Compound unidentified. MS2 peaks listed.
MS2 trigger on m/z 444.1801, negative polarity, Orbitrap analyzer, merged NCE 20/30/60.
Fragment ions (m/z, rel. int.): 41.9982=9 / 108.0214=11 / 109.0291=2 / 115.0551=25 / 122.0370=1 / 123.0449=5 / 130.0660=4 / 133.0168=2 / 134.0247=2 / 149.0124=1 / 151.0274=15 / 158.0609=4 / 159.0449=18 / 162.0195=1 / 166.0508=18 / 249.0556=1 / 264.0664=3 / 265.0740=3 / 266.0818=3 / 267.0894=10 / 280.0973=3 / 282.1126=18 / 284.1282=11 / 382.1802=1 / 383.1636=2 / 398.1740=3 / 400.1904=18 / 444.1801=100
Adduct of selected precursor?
[M-H]-
What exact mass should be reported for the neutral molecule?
445.1889
State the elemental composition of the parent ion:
C27H26NO5-
Give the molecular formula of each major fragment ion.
166.0508 C8H8NO3-, 159.0449 C10H7O2-, 115.0551 C9H7-
Any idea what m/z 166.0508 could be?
C8H8NO3-
Going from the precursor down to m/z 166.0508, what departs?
C19H18O2
Fingerprint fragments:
41.9982 = cyanate
Assigned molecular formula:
C27H27NO5
Double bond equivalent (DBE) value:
15
List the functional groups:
carboxylic acid, amide, methoxy, benzene ring
Structural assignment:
COc1ccc(C(=O)NC2(C(=O)O)Cc3ccccc3C2)cc1OCCc1cccc(C)c1
